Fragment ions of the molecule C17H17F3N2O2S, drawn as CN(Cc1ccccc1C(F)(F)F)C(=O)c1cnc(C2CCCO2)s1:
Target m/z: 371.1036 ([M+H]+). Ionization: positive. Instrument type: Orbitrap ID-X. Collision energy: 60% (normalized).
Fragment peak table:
109.0448	8	C7H6F+
110.0600	8
136.0216	17	C7H6NS+
137.0293	27	C7H7NS+
138.0372	9	C7H8NS+
150.0714	21	C9H9FN+
159.0416	100	C8H6F3+
240.0633	9
